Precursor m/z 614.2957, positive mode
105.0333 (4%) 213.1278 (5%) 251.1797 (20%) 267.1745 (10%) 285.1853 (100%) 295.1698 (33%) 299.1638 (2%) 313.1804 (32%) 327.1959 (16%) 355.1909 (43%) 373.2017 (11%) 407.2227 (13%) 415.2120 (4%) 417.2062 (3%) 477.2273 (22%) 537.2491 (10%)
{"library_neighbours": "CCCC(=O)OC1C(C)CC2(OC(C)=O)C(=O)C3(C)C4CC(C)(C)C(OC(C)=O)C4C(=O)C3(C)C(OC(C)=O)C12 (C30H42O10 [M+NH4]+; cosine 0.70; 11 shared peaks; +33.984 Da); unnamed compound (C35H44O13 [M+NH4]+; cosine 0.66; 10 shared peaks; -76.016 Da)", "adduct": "[M+NH4]+", "formula": "C33H40O10", "precursor_ion": "C33H44NO10+", "fragments": "537.2491 C31H37O8+; 477.2273 C29H33O6+; 373.2017 C22H29O5+; 355.1909 C22H27O4+; 105.0333 C7H5O+", "class": "Lipids and lipid-like molecules > Prenol lipids > Diterpenoids", "smiles": "CC(=O)OC1C(C)=CC(=O)C(OC(C)=O)C(C)(C)C=CC(C)C(=O)C2(OC(C)=O)CC(C)C(OC(=O)c3ccccc3)C12", "instrument": "Orbitrap ID-X", "collision_energy": "NCE 15"}
